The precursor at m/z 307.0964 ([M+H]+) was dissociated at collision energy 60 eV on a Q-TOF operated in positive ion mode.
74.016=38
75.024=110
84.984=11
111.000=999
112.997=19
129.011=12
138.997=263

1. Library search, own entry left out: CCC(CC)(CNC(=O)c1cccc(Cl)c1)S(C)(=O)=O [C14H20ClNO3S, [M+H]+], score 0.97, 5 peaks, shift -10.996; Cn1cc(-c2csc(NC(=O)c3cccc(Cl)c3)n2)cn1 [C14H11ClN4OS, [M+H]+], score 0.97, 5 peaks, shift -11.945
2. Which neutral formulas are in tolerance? C14H15ClN4O2 (+2.5 ppm), C13H20Cl2N2O2 (-3.5 ppm), C13H16F2O6 (-7.7 ppm), C10H19N4O3PS (-7.9 ppm), C17H11FN4O (-8.4 ppm); 63 CHNOPSFCl formulas within 10 ppm
3. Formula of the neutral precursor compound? C14H15ClN4O2
4. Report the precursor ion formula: C14H16ClN4O2+
5. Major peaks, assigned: 111.000 C6H4Cl+; 75.024 C6H3+; 74.016 C6H2+
6. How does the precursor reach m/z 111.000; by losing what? C8H12N4O2
7. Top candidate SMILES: Nc1nnc(C2CCCN(C(=O)c3cccc(Cl)c3)C2)o1
8. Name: 5-[1-(3-chlorobenzoyl)piperidin-3-yl]-1,3,4-oxadiazol-2-amine
